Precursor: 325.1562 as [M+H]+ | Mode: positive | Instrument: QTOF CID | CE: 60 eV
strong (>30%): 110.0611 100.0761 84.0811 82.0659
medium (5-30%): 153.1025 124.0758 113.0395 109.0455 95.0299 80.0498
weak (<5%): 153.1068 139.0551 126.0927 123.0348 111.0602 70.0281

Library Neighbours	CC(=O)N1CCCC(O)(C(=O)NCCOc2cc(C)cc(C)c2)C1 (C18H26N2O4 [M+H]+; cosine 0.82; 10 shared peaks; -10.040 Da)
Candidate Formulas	C16H21FN2O4 (+1.2 ppm), C14H26F2N2S2 (-5.0 ppm), C17H22F2N2S (+5.4 ppm), C14H21ClN6O (+7.4 ppm); 41 CHNOPSFCl formulas within 10 ppm
Formula	C16H21FN2O4
Diagnostic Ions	109.0455 = fluorobenzyl, 84.0811 = tetrahydropyridinium (piperidine type)
Rdbe	7
Smiles	c1(F)cccc(OCCNC(=O)C2(O)CCCN(C(C)=O)C2)c1
Name	1-acetyl-N-[2-(3-fluorophenoxy)ethyl]-3-hydroxypiperidine-3-carboxamide
